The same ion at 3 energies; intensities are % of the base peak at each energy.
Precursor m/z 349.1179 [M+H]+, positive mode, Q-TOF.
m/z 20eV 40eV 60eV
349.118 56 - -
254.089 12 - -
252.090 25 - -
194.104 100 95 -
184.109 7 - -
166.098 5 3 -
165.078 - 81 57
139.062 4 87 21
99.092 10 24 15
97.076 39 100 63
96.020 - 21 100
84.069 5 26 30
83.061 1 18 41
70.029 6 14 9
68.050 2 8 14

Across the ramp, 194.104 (C8H12N5O+) is the base peak at the low end and 96.020 (C3H2N3O+) at the high end.
Top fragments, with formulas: 252.090 C12H15ClN3O+; 194.104 C8H12N5O+; 165.078 C7H9N4O+; 139.062 C5H7N4O+; 99.092 C5H11N2+; 97.076 C5H9N2+; 96.020 C3H2N3O+; 84.069 C4H8N2+. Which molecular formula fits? C15H17ClN6O2. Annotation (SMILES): O=C(c1c[nH]nn1)N1CCN(CC(=O)Nc2ccccc2Cl)CC1.
